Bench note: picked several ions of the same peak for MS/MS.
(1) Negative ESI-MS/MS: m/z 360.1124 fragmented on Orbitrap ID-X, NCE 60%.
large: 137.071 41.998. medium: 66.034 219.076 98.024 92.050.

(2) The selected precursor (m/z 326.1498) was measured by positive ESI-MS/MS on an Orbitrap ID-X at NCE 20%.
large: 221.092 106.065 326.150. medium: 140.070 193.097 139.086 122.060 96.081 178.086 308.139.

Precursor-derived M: 325.1430 from 360.1124 as [M+Cl]-; 325.1425 from 326.1498 as [M+H]+.
Based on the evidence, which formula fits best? C18H19N3O3. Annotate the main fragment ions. from the [M+H]+ precursor, 221.092 C11H13N2O3+; 193.097 C10H13N2O2+; 139.086 C7H11N2O+; 122.060 C7H8NO+; 106.065 C7H8N+. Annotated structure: O=C(Nc1onc2c1CCCC2)C1CC(=O)N(c2ccccc2)C1.
